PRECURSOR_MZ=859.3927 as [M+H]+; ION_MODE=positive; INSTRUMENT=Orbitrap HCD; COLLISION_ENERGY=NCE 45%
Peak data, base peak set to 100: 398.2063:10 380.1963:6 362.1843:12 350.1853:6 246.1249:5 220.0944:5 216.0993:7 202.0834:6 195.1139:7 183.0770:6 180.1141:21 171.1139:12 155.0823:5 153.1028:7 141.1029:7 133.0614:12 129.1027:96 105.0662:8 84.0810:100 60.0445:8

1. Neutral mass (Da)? 858.3832
2. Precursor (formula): C33H55N12O15+
3. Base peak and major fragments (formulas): 195.1139 C10H15N2O2+; 180.1141 C9H14N3O+; 171.1139 C8H15N2O2+; 133.0614 C4H9N2O3+; 129.1027 C6H13N2O+; 105.0662 C3H9N2O2+; 84.0810 C5H10N+; 60.0445 C2H6NO+
4. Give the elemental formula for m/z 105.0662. C3H9N2O2+
5. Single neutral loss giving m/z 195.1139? C23H40N10O13
6. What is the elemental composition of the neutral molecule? C33H54N12O15
7. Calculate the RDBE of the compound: 13
8. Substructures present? carboxylic acid, amide, lactam, alcohol, primary amine
9. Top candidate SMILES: CC(NC(=O)C1CCC(=O)N1)C(=O)NC(CCCCN)C(=O)NC(CO)C(=O)NC(CCC(N)=O)C(=O)NCC(=O)NCC(=O)NC(CO)C(=O)NC(CC(N)=O)C(=O)O
10. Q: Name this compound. Nonathymulin
